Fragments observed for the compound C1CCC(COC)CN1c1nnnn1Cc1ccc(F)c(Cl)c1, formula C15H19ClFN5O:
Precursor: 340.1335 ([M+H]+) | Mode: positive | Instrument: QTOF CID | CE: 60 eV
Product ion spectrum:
mz,intensity,formula
83.0298,2,
107.0297,17,C7H4F+
108.0374,9,C7H5F+
116.9908,6,
143.0062,100,C7H5ClF+
Ion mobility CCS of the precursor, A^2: 174.3
